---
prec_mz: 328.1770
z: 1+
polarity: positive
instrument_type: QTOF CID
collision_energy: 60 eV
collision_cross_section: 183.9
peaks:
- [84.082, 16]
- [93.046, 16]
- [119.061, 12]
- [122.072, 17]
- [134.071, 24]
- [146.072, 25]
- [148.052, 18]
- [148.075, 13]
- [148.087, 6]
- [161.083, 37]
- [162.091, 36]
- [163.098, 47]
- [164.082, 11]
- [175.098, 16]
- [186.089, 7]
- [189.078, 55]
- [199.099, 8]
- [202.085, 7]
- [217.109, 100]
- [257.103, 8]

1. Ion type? [M+H]+
2. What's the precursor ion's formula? C17H22N5O2+
3. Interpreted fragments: 217.109 C11H13N4O+, 189.078 C9H9N4O+, 163.098 C8H11N4+
4. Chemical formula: C17H21N5O2
5. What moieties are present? amide, lactam, pyridine, pyrazole
6. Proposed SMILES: Cc1nn(C)c2ncc(NC(=O)C3CC(=O)N(CC4CC4)C3)cc12
